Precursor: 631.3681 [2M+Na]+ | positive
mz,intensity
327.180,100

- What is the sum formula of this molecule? C16H24N4O2
- Which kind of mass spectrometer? Bruker timsTOF Pro 2
- CE: 40 eV
- Collision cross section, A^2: 243.0
